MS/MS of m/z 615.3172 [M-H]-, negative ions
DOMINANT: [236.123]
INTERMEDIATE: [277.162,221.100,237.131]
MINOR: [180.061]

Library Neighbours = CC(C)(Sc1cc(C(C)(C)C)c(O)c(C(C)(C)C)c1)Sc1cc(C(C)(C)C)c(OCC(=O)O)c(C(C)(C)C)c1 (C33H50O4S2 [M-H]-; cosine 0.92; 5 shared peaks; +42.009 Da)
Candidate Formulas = C28H55ClFN2O5PS (+0.5 ppm), C36H51ClFO3P (-0.6 ppm), C19H47ClF2N10O8 (+1.6 ppm), C29H57ClO7S2 (+1.7 ppm), C35H52O5S2 (-1.9 ppm); 216 CHNOPSFCl formulas within 5 ppm
Formula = C35H52O5S2
Name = Succinobucol
Smiles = CC(C)(Sc1cc(C(C)(C)C)c(O)c(C(C)(C)C)c1)Sc1cc(C(C)(C)C)c(OC(=O)CCC(=O)O)c(C(C)(C)C)c1
Instrument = Orbitrap ID-X
Collision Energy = NCE 60
